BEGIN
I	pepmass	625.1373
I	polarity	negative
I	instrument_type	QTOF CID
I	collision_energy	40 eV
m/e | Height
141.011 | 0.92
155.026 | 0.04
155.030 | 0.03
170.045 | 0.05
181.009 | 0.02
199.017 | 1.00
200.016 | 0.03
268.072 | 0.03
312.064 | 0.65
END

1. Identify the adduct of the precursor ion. [2M-H]-
2. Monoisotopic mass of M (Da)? 313.0717
3. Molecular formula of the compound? C14H16ClNO5
4. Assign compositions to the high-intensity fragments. 312.064 C14H15ClNO5-; 170.045 C7H8NO4-; 141.011 C7H6ClO-
5. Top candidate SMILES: Cc1cc(OCC(=O)N2CCOCC2C(=O)O)ccc1Cl
